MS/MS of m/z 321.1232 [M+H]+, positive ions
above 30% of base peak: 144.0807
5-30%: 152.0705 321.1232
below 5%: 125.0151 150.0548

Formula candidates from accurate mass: C19H16N2O3 (-0.5 ppm), C11H18ClFN6O2 (-1.4 ppm), C11H20N4O5S (+1.5 ppm), C9H22F2N4O2S2 (+2.2 ppm), C13H17N6O2P (+2.7 ppm); 29 CHNOPSFCl formulas within 5 ppm. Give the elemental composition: C19H16N2O3. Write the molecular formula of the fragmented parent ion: C19H17N2O3+. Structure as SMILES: O=C(Nc1ccc2c(c1)OCCO2)Nc1cccc2ccccc12. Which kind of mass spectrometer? Orbitrap ID-X. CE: NCE 30.
